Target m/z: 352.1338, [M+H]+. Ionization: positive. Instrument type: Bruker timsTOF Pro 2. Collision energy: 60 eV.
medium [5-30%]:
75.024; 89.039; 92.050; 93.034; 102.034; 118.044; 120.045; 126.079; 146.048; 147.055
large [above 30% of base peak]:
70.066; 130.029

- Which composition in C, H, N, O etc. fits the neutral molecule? C16H21N3O4S
- What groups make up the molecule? sulfonamide; benzene ring; pyrrolidine
- Identify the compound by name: 2-(propan-2-yl)-5-{[4-(pyrrolidine-1-sulfonyl)phenoxy]methyl}-1,3,4-oxadiazole
- Identify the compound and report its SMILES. CC(C)c1nnc(COc2ccc(S(=O)(=O)N3CCCC3)cc2)o1
